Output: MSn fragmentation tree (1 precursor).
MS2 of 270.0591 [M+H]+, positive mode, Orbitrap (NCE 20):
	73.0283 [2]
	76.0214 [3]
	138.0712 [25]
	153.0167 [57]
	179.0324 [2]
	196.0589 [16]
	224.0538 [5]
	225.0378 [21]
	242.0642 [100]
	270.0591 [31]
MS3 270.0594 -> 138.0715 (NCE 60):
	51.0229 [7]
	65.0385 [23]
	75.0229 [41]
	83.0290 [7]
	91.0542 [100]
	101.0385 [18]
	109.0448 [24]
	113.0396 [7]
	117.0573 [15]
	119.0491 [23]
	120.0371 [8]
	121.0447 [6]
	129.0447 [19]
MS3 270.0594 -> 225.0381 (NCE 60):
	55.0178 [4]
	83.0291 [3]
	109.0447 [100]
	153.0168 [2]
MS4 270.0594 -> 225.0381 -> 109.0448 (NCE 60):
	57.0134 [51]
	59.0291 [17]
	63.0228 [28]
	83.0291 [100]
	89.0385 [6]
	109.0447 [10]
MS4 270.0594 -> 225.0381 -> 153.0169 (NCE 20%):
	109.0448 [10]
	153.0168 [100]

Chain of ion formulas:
C12H13FNO3S+ -(C4H4O3S)-> C8H9FN+
C12H13FNO3S+ -(CH3NO)-> C11H10FO2S+ -(C4H4O2S)-> C7H6F+
C12H13FNO3S+ -(CH3NO)-> C11H10FO2S+ -(C3H4O2)-> C8H6FS+
Q: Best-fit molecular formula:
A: C12H12FNO3S
Q: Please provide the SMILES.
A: O=C(O)C1CSC(Cc2ccccc2F)C(=O)N1
